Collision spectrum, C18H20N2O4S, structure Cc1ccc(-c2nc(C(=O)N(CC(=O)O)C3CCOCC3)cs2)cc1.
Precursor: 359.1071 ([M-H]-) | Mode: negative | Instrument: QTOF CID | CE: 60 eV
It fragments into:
70.995/3
83.968/3
84.975/12
111.028/2
114.003/28
140.017/11
149.043/2
156.081/8
174.037/9
187.049/2
198.059/100
256.030/8
